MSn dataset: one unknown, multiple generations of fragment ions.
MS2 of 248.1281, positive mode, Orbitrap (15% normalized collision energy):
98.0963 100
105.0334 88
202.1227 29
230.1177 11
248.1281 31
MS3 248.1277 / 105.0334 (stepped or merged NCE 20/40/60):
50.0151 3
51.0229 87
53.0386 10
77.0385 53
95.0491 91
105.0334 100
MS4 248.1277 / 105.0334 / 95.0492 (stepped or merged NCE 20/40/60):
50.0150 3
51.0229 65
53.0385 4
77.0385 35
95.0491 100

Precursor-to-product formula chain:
C14H18NO3+, minus C7H13NO2 gives C7H5O+
Adduct	[M+H]+
Formula	C14H17NO3
Smiles	N1(C(=O)c2ccccc2)CCCCC1(C)C(=O)O
